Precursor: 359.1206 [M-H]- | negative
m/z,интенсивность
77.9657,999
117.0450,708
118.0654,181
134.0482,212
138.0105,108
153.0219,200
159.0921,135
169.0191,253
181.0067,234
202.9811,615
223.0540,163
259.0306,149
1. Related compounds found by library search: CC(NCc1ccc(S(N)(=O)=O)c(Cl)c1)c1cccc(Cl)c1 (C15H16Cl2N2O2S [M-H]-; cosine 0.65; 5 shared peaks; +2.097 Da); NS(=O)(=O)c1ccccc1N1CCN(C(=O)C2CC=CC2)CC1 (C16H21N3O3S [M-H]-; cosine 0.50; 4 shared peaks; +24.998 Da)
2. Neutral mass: 360.1274
3. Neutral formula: C16H25ClN2O3S
4. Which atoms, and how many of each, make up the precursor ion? C16H24ClN2O3S-
5. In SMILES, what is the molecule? CC(CO)(NCc1ccc(S(N)(=O)=O)c(Cl)c1)C1CCCCC1
6. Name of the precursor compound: 2-chloro-4-{[(2-cyclohexyl-1-hydroxypropan-2-yl)amino]methyl}benzene-1-sulfonamide
7. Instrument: Bruker timsTOF Pro 2
8. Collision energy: 60 eV
9. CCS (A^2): 190.0
